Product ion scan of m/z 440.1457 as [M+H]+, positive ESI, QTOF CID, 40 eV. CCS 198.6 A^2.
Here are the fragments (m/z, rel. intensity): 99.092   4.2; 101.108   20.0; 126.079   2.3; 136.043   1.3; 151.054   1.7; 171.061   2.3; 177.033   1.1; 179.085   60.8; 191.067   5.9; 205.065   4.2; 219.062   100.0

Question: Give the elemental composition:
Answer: C20H23F2N3O4S
Question: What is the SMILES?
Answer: CS(=O)(=O)N1CCCN(C(=O)NCc2ccc(Oc3ccccc3F)c(F)c2)CC1
